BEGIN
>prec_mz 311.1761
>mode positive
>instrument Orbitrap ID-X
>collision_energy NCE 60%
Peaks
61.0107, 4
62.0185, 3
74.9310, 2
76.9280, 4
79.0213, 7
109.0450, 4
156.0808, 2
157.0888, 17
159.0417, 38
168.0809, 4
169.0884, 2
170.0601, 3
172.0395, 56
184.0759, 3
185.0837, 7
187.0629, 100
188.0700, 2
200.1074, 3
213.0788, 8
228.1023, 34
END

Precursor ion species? [M+H-H2O]+
What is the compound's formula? C19H24N2O3
Connectivity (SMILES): COc1ccc2c(c1)c(C(=O)NCC(O)C1CC1)c(C)n2C1CC1
